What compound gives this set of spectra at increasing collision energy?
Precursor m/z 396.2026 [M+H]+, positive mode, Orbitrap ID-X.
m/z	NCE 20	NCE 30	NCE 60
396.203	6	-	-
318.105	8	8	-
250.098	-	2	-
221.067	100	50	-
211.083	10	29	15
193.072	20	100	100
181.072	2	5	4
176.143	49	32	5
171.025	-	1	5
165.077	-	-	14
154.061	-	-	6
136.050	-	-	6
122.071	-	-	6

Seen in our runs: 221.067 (C9H9N4O3+) tops the low-energy scan, 193.072 (C8H9N4O2+) tops the high-energy scan.
- Main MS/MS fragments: 221.067 C9H9N4O3+, 193.072 C8H9N4O2+, 176.143 C12H18N+, 165.077 C7H9N4O+
- Which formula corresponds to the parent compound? C21H25N5O3
- Top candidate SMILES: Cn1cnc2c1c(=O)n(CC(=O)N1CCCCC1Cc1ccccc1)c(=O)n2C
- Identity: 1-[2-(2-benzylpiperidin-1-yl)-2-oxoethyl]-3,7-dimethyl-2,3,6,7-tetrahydro-1H-purine-2,6-dione
